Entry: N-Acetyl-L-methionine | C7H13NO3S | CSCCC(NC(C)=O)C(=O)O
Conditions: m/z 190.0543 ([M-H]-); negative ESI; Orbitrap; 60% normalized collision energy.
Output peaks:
       mz    height assignment
  46.9957       999     CH3S-
  57.0341        23    C3H5O-
  84.0450        58   C4H6NO-
